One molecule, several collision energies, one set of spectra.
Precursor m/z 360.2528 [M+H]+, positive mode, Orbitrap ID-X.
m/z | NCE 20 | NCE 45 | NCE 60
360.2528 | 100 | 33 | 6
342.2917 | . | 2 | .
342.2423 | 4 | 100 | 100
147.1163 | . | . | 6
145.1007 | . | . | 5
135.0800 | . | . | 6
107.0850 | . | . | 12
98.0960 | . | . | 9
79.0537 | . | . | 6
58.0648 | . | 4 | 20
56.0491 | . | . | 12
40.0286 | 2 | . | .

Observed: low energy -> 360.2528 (C22H34NO3+) base peak; high energy -> 342.2423 (C22H32NO2+) base peak.
FRAGMENTS: 342.2423 C22H32NO2+; 107.0850 C8H11+; 58.0648 C3H8N+; 56.0491 C3H6N+
FORMULA: C22H33NO3
NAME: 12-epi-Napelline
SMILES: C=C1C2CC3(C1O)C1CC4C5(C)CCC(O)C4(C1N(CC)C5)C3CC2O
